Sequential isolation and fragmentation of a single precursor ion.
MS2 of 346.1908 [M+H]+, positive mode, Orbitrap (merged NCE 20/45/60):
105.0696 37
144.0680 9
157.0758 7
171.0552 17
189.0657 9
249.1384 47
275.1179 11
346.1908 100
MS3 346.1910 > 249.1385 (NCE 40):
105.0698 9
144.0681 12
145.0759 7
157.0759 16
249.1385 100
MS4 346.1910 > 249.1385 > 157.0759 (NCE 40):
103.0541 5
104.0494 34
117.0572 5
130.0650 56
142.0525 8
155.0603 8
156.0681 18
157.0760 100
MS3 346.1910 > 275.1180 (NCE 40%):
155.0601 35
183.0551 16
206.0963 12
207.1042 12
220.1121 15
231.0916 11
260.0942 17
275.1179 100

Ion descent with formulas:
C22H24N3O+ -(C5H7NO)-> C17H17N2+ -(C7H8)-> C10H9N2+
C22H24N3O+ -(C4H9N)-> C18H15N2O+
FORMULA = C22H23N3O
NAME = N-(CYCLOPROPYLMETHYL)-1-[(2-METHYLPHENYL)METHYL]-4-(PYRIDIN-4-YL)-1H-PYRROLE-2-CARBOXAMIDE
SMILES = Cc1ccccc1Cn1cc(-c2ccncc2)cc1C(=O)NCC1CC1
